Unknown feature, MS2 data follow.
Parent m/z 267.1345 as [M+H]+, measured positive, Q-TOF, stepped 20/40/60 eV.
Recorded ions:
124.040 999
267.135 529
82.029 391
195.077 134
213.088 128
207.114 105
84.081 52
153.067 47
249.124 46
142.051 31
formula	C13H18N2O4
smiles	o1nc(C)c(C(=O)N(CCC(=O)O)CC2CC2)c1C
